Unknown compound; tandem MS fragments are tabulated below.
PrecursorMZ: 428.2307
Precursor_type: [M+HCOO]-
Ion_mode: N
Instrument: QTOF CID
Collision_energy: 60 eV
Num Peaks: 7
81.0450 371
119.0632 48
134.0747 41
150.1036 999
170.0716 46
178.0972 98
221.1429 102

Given [M+HCOO]-, one obtains M = 428.2307 - 44.9982 = 383.2325 Da.
Taking C21H29N5O2 from the 34 candidates at 10 ppm (+1.0 ppm error, RDBE 10).
Observed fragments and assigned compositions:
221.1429 C11H17N4O-, loss of C11H13NO3
178.0972 C9H12N3O-, loss of C13H18N2O3
150.1036 C8H12N3-, loss of C14H18N2O4
119.0632 C7H7N2-, loss of C15H23N3O4
81.0450 C4H5N2-, loss of C18H25N3O4
Substructures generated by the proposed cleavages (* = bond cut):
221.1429 *N1CC(CNC(C)=O)C(c2cncn2C)C1
150.1036 *C1CN(*)CC1c1cncn1C
81.0450 *c1cncn1C
All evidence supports C21H29N5O2 with the connectivity CCc1cccc(CNC(=O)N2CC(CNC(C)=O)C(c3cncn3C)C2)c1.
